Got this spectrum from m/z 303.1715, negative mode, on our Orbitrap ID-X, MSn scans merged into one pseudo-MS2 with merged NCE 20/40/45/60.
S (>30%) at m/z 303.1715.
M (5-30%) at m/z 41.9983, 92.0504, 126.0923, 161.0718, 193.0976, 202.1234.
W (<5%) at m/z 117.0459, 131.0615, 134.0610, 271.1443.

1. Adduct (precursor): [M-H]-
2. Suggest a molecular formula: C17H24N2O3
3. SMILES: C1(C(=O)Nc2cccc(C(=O)NCCOC)c2)CCCCC1
